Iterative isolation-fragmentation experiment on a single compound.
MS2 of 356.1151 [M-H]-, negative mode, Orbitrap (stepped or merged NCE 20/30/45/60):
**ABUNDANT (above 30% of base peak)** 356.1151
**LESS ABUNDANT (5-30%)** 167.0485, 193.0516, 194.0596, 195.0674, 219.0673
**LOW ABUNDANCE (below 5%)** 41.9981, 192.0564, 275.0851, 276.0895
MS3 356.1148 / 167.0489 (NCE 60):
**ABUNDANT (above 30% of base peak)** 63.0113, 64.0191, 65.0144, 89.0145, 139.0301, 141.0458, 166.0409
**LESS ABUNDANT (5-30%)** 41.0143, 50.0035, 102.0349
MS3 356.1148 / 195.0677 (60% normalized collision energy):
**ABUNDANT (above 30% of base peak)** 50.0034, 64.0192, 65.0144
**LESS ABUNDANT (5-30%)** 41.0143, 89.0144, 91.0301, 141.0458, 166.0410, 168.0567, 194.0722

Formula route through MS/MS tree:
C20H14N5O2-, minus C10H9N2O2 gives C10H5N3-
C20H14N5O2-, minus C9H7NO2 gives C11H7N4-
Question: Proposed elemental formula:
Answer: C20H15N5O2
Question: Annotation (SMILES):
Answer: C#CCNC(=O)c1cc(-c2cccnc2)nc2c1cnn2Cc1ccco1
